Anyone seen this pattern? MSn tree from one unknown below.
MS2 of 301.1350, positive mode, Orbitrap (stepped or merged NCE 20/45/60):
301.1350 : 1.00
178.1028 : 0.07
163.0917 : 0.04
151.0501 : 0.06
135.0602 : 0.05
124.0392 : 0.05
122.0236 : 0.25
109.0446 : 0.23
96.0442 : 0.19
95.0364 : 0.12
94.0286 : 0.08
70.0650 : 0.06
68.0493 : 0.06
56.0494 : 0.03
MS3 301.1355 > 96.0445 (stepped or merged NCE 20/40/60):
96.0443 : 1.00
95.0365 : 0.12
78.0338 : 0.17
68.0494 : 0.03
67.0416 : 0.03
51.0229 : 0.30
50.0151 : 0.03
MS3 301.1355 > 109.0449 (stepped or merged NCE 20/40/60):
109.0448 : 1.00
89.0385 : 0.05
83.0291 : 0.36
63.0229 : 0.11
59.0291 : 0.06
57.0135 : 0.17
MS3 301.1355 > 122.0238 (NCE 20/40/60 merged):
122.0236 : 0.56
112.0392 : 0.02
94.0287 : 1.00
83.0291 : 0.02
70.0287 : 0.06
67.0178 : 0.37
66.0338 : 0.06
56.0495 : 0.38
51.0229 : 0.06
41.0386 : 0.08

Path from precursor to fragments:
C17H18FN2O2+ -(C12H12FNO)-> C5H6NO+
C17H18FN2O2+ -(C10H12N2O2)-> C7H6F+
C17H18FN2O2+ -(C11H14FN)-> C6H4NO2+
1. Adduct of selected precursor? [M+H]+
2. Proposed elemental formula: C17H17FN2O2
3. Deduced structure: c1c(C(=O)N2CCC(Cc3ccc(F)cc3)C2)cc[nH]c1=O
